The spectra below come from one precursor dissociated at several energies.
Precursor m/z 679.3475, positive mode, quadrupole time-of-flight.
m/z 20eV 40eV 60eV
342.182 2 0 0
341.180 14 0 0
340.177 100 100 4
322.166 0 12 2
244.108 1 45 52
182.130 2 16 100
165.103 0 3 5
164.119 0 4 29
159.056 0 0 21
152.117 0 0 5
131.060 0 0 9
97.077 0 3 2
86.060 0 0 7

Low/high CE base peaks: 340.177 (C18H22N5O2+) / 182.130 (C9H16N3O+).
- What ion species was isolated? [2M+H]+
- Peak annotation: 340.177 C18H22N5O2+, 322.166 C18H20N5O+, 244.108 C13H14N3O2+, 182.130 C9H16N3O+, 164.119 C9H14N3+, 159.056 C9H7N2O+
- Composition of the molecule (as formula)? C18H21N5O2
- Structure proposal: c1cc(CC(=O)NC2CCOC2c2cnn(C)c2C)cc2[nH]ncc12
- Putative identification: N-[(2R,3S)-2-(1,5-dimethyl-1H-pyrazol-4-yl)oxolan-3-yl]-2-(1H-indazol-6-yl)acetamide
